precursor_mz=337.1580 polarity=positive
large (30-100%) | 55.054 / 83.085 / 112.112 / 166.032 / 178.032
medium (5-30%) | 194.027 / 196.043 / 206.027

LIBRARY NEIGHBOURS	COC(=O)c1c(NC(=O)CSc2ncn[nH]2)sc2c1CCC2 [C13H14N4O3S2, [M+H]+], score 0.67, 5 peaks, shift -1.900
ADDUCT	[M+H]+
FORMULA	C17H24N2O3S
RDBE	7
SMILES	COC(=O)c1c(NC(=O)CNC2CCCCC2)sc2c1CCC2
INSTRUMENT	Orbitrap ID-X
COLLISION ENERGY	NCE 60%
